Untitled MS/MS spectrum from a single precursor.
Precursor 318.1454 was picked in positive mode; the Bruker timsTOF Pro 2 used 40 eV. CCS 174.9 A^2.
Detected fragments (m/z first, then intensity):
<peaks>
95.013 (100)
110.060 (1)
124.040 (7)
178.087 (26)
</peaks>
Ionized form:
[M+H]+
What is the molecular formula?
C16H19N3O4
What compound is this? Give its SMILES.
CCOC(=O)c1cnn(C2CCCN(C(=O)c3ccco3)C2)c1
What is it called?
ethyl 1-[1-(furan-2-carbonyl)piperidin-3-yl]-1H-pyrazole-4-carboxylate
